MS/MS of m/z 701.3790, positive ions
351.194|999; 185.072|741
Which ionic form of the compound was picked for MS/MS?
[2M+H]+
Monoisotopic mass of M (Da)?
350.1855
What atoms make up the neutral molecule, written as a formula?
C19H22N6O
Precursor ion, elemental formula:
C38H45N12O2+
Peak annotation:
351.194 C19H23N6O+, 185.072 C11H9N2O+
In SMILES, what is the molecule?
Cc1ccccc1-n1cc(C(=O)N2CCn3c(nnc3C(C)C)C2)cn1
Instrument:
Bruker timsTOF Pro 2
Energy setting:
60 eV
Collision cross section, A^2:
266.8
